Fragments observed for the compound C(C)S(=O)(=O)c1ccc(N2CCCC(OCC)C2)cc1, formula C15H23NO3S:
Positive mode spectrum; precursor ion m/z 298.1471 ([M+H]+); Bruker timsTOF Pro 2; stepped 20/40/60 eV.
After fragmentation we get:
103.0420; 62
105.0583; 22
117.0578; 26
130.0658; 119
131.0734; 174
158.0970; 81
159.1050; 1000
196.0430; 37
224.0746; 194
252.1061; 869
298.1476; 220
